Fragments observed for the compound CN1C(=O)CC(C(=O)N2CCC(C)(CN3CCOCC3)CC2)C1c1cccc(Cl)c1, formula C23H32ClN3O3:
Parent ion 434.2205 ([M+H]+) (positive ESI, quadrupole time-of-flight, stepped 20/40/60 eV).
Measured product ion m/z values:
low abundance (below 5%): 100.0764 [C5H10NO+]; 196.1337 [C11H18NO2+]; 347.1529 [C19H24ClN2O2+]
less abundant (5-30%): 112.1127 [C7H14N+]; 151.0316 [C9H8Cl+]; 281.1869
abundant (above 30% of base peak): 154.0425 [C8H9ClN+]; 434.2220 [C23H33ClN3O3+]
Ion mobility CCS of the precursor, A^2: 201.7
